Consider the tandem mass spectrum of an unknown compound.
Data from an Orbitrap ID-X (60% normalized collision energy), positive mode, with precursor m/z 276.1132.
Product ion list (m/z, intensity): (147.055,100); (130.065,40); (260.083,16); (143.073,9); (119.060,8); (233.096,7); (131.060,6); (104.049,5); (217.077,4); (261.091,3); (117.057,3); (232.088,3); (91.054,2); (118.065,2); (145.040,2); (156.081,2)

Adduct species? [M+H]+
Which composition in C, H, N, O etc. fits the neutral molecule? C17H13N3O
Write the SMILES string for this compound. Cn1cc(C=C2C(=O)Nc3cccnc32)c2ccccc21
